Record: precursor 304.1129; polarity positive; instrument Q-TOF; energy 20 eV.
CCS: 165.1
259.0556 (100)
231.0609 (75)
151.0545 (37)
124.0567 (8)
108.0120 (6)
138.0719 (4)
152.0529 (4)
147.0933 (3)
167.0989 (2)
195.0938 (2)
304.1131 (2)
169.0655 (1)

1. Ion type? [M+H]+
2. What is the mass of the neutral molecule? 303.1053
3. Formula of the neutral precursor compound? C12H18FN3O3S
4. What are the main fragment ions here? 259.0556 C10H12FN2O3S+, 231.0609 C9H12FN2O2S+, 138.0719 C8H9FN+, 124.0567 C7H7FN+, 108.0120 C2H6NO2S+
5. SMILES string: Cc1ccc(F)c(NC(=O)CN(C)S(=O)(=O)N(C)C)c1
